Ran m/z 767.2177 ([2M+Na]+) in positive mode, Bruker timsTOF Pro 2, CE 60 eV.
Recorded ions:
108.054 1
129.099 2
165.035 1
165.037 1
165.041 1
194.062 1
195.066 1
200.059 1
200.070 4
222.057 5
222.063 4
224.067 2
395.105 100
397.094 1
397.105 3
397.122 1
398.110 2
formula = C19H20N2O4S
fragments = 222.057 C11H12NO2S+
smiles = COc1ccc(NC(=O)C2CSCN2C(=O)COc2ccccc2)cc1
